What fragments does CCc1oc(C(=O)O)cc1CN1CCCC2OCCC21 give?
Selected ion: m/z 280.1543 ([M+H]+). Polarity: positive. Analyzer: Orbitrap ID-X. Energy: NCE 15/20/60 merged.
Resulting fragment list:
m/z 79.054 intensiteit 0.24
m/z 81.070 intensiteit 0.08
m/z 95.049 intensiteit 0.07
m/z 107.049 intensiteit 0.30
m/z 125.023 intensiteit 0.48
m/z 128.107 intensiteit 0.22
m/z 153.055 intensiteit 1.00
m/z 280.154 intensiteit 0.93
